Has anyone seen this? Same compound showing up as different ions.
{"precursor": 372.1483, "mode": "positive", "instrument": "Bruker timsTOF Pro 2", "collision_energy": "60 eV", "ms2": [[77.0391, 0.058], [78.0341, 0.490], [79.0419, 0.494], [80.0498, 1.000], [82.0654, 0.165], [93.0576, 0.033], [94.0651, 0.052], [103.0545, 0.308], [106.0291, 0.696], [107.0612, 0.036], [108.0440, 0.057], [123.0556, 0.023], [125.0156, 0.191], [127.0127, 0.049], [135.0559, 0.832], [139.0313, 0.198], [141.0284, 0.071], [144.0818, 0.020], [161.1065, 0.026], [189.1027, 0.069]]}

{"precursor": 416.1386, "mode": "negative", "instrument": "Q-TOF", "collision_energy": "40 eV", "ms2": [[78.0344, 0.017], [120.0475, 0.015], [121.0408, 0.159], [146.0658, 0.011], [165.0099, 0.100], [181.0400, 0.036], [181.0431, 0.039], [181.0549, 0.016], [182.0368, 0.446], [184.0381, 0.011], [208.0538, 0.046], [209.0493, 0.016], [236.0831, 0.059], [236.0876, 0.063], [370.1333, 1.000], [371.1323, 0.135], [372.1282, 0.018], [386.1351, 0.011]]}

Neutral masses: 371.1410 from 372.1483 as [M+H]+; 371.1404 from 416.1386 as [M+HCOO]-.
What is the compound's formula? C20H22ClN3O2. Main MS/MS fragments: from the [M+H]+ precursor, 135.0559 C7H7N2O+, 106.0291 C6H4NO+, 80.0498 C5H6N+, 79.0419 C5H5N+, 78.0341 C5H4N+. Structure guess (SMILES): O=C(CCc1cccc(Cl)c1)NC1CCN(C(=O)c2ccncc2)CC1.
